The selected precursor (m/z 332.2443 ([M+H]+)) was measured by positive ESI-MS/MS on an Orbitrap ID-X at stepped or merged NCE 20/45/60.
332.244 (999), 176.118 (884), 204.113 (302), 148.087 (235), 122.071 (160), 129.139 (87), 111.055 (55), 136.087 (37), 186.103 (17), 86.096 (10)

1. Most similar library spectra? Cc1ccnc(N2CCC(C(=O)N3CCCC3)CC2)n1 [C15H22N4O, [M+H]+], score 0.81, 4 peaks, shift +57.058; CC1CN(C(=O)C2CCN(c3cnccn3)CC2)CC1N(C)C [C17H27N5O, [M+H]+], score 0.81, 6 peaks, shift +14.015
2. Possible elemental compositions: C18H29N5O (-0.6 ppm), C18H37NS2 (+0.8 ppm), C13H29F4N5 (+3.4 ppm), C17H33NO5 (+3.5 ppm), C15H30FN5O2 (-4.0 ppm)
3. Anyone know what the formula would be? C18H29N5O
4. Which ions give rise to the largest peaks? 204.113 C11H14N3O+; 176.118 C10H14N3+; 148.087 C8H10N3+; 129.139 C7H17N2+; 122.071 C6H8N3+
5. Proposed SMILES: CCCN1CCN(C(=O)C2CCCN(c3nccc(C)n3)C2)CC1
6. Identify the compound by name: 4-METHYL-2-[3-(4-PROPYLPIPERAZINE-1-CARBONYL)PIPERIDIN-1-YL]PYRIMIDINE
